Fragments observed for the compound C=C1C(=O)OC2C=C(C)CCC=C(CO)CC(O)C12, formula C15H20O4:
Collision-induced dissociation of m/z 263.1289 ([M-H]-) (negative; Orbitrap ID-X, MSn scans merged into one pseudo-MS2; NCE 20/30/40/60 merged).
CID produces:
Strong [>30%] at m/z 263.127 [C15H19O4-] 219.138 [C14H19O2-] 201.128 [C14H17O-] 99.045 85.029 84.021.
Medium [5-30%] at m/z 245.117 [C15H17O3-] 191.143 [C13H19O-] 189.128 [C13H17O-] 151.076 121.102 111.045 83.050 81.034 57.034 [C3H5O-].
